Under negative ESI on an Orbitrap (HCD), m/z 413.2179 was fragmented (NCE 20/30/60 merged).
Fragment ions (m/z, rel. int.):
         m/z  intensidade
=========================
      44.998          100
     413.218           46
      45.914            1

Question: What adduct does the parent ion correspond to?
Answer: [M+HCOO]-
Question: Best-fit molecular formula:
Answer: C20H32O6
Question: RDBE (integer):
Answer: 5
Question: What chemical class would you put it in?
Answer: Prenol lipids
Question: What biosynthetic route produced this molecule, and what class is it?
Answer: Terpenoids; Diterpenoids; Grayanotoxane diterpenoids
Question: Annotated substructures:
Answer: alcohol, epoxide
Question: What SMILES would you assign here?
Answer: C12OC1C1C(C)(O)C3CCC4C(O)C3(CC(O)C1(O)C2(C)C)CC4(C)O
Question: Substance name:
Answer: Rhodojaponin III
